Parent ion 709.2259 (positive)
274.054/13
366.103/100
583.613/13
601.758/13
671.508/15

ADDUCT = [2M+Na]+
FORMULA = C17H18ClN5O
PRECURSOR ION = C34H36Cl2N10NaO2+
RDBE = 11
INSTRUMENT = Bruker timsTOF Pro 2
COLLISION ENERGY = 60 eV
CCS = 264.3
